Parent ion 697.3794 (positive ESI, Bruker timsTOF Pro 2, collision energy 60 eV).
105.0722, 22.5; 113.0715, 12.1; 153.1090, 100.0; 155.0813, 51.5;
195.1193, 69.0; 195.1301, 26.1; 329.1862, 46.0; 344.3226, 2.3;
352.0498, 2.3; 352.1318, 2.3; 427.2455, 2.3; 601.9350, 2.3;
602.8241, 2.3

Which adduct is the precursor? [2M+H]+. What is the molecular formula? C19H25FN2O3. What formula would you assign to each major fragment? 329.1862 C19H25N2O3+, 155.0813 C7H11N2O2+, 113.0715 C5H9N2O+. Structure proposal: O=C1CC(N(C(=O)CC23CC4CC(CC(F)(C4)C2)C3)C2CC2)C(=O)N1.
